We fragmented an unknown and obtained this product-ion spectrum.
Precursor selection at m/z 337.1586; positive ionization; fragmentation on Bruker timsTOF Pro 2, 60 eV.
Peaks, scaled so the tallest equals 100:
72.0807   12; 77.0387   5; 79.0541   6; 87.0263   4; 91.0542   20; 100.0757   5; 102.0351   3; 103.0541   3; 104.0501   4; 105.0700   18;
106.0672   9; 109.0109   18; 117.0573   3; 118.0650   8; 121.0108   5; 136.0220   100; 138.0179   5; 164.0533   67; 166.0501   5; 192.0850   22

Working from [M+H]+: M = 337.1586 - 1.0073 = 336.1513 Da.
50 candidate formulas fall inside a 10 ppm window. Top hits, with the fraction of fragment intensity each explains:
C17H24N2O3S +1.7 ppm, 94%
C14H25FN2O4S -1.7 ppm, 35%
C11H25N6O2PS +4.7 ppm, 95%
C15H21FN6S -5.7 ppm, 91%
C10H21FN8O2S +6.3 ppm, 97%
Coverage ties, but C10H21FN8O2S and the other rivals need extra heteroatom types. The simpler C17H24N2O3S is right (+1.7 ppm; RDBE 7).
With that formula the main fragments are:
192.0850 C11H14NS+, loss of C6H11NO3
164.0533 C9H10NS+, loss of C8H15NO3
136.0220 C7H6NS+, loss of C10H19NO3
105.0700 C8H9+, loss of C9H16N2O3S
91.0542 C7H7+, loss of C10H18N2O3S; benzyl/tropylium
Each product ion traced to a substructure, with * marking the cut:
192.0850 *C(c1ccccc1)N1CCSCC1
91.0542 *C(*)c1ccccc1
Record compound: (propylcarbamoyl)methyl 2-phenyl-2-(thiomorpholin-4-yl)acetate [C17H24N2O3S] CCCNC(=O)COC(=O)C(c1ccccc1)N1CCSCC1
